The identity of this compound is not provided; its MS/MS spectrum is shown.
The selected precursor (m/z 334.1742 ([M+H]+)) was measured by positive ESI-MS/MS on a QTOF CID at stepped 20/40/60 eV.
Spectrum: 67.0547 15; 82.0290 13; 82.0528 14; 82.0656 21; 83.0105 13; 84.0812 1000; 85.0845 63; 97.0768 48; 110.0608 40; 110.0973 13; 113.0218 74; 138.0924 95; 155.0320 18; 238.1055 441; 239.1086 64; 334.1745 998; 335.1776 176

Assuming [M+H]+, what neutral mass results? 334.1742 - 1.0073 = 333.1669 Da.
Formula: C15H22F3N3O2, +1.5 ppm, RDBE 5 (one of 34 candidates at 10 ppm).
Going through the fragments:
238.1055 C10H15F3NO2+, loss of C5H8N2
113.0218 C3H4F3O+, loss of C12H19N3O
97.0768 C5H9N2+, loss of C10H14F3NO2
84.0812 C5H10N+, loss of C10H13F3N2O2; tetrahydropyridinium (piperidine type)
Result: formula C15H22F3N3O2, SMILES CCc1nccn1C1CCCN(C(=O)CCOCC(F)(F)F)C1
